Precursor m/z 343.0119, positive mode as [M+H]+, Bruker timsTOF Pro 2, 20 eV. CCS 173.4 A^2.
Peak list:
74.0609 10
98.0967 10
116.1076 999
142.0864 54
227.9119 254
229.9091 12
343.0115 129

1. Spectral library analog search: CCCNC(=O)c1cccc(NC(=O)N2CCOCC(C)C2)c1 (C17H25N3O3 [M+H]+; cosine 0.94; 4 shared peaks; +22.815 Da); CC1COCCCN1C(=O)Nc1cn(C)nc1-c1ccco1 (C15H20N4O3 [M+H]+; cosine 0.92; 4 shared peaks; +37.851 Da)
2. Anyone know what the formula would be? C13H15BrN2O2S
3. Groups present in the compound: amide; morpholine; thiophene; aryl bromide
4. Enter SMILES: CCC1CN(C(=O)c2cc3cc(Br)sc3[nH]2)CCO1
5. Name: 4-{2-bromo-6H-thieno[2,3-b]pyrrole-5-carbonyl}-2-ethylmorpholine
